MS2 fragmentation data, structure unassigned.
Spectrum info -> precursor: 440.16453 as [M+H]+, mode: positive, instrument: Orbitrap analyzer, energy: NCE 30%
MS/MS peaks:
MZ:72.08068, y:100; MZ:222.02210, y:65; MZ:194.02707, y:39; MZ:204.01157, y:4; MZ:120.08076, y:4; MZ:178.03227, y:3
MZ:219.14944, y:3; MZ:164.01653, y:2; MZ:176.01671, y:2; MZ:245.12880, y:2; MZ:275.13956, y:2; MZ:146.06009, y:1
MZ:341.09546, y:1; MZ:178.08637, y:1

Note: [M+H]+ assumed; M = 440.16453 - 1.0073 = 439.1573 Da.
Elemental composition C23H25N3O4S (+1.5 ppm, RDBE 13), picked from 99 formulas within 5 ppm.
Observed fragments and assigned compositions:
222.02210 C10H8NO3S+, loss of C13H18N2O
204.01157 C10H6NO2S+, loss of C13H20N2O2
194.02707 C9H8NO2S+, loss of C14H18N2O2
178.03227 C9H8NOS+, loss of C14H18N2O3
120.08076 C8H10N+, loss of C15H16N2O4S; phenylalanine immonium
72.08068 C4H10N+, loss of C19H16N2O4S
These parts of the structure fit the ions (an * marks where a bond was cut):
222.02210 *C(=O)C(O)C(O)c1nc2ccccc2s1
194.02707 *C(O)C(O)c1nc2ccccc2s1
120.08076 *NC(*)Cc1ccccc1
72.08068 *N1CCCC1
Hence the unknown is C(O)(c1nc2ccccc2s1)C(O)C(=O)NC(Cc1ccccc1)C(=O)N1CCCC1, corresponding to C23H25N3O4S.
